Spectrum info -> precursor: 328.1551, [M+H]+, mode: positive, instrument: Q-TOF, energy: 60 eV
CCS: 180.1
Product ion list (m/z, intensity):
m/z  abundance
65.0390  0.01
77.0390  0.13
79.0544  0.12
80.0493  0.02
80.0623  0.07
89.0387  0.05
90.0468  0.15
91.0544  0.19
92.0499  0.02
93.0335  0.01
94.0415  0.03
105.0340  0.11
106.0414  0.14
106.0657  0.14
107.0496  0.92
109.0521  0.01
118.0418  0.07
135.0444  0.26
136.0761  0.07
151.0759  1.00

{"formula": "C19H21NO4", "groups": "amide, methoxy, benzene ring", "smiles": "COc1ccc(CCC(=O)N2CCOc3ccccc32)cc1OC"}
